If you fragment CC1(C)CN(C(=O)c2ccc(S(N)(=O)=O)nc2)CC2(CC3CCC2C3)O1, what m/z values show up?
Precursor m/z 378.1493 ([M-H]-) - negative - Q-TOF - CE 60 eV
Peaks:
strong (>30%): 314.1882
medium (5-30%): 188.0798 148.0534 121.0400 [C6H5N2O-] 120.0327 [C6H4N2O-] 93.0472 [C5H5N2-]
weak (<5%): 189.0890
CCS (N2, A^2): 197.8
